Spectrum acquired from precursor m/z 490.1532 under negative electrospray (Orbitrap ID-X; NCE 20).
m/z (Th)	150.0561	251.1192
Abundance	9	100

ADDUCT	[M+Cl]-
NEUTRAL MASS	455.1845
FORMULA	C27H25N3O4
NAME	1-(4-acetyl-3,4-dihydro-2H-1,4-benzoxazine-2-carbonyl)-N-phenyl-1,2,3,4-tetrahydroquinoline-2-carboxamide
SMILES	CC(=O)N1CC(C(=O)N2c3ccccc3CCC2C(=O)Nc2ccccc2)Oc2ccccc21
